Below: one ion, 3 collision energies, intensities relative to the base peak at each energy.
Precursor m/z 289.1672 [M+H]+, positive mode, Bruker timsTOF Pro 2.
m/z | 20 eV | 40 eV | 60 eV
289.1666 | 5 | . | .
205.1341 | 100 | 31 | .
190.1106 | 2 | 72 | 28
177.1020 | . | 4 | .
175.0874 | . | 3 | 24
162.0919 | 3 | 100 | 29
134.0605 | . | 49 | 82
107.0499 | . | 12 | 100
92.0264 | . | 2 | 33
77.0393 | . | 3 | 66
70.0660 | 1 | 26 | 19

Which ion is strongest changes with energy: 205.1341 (C12H17N2O+) at the low end, 107.0499 (C7H7O+) at the high end.
Q: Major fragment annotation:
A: 205.1341 C12H17N2O+, 190.1106 C11H14N2O+, 175.0874 C10H11N2O+, 162.0919 C10H12NO+, 134.0605 C8H8NO+, 107.0499 C7H7O+, 92.0264 C4H2N3+, 77.0393 C6H5+
Q: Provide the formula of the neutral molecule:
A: C15H20N4O2
Q: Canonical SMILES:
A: C1CN(Cc2nnc(C)o2)CCN1c1cccc(OC)c1
